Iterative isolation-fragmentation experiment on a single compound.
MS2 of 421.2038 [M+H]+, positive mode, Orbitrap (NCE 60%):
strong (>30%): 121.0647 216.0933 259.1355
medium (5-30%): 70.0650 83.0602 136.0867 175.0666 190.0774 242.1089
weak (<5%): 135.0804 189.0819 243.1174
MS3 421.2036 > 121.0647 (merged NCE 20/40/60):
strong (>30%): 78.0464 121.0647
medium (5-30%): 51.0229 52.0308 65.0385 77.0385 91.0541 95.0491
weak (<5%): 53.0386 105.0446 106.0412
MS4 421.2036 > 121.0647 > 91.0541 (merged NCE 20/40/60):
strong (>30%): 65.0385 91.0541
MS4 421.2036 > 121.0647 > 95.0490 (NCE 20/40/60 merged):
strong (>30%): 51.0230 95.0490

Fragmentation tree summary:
C24H26FN4O2+ -(C16H17FN4O)-> C8H9O+ -(CH2O)-> C7H7+
C24H26FN4O2+ -(C16H17FN4O)-> C8H9O+ -(C2H2)-> C6H7O+
- From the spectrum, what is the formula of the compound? C24H25FN4O2
- Give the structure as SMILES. COc1ccc(CCC(=O)N2CCN(c3ccc(-c4ccc(F)cc4)nn3)CC2)cc1
